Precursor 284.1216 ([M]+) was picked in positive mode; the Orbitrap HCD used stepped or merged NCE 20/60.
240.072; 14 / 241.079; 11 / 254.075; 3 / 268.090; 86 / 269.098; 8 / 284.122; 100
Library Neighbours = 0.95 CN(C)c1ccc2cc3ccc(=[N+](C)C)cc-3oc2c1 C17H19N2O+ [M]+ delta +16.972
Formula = C16H18N3S+
Fragments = 268.090 C15H14N3S+, 241.079 C14H13N2S+, 240.072 C14H12N2S+
Smiles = CN(C)c1ccc2nc3ccc(=[N+](C)C)cc-3sc2c1
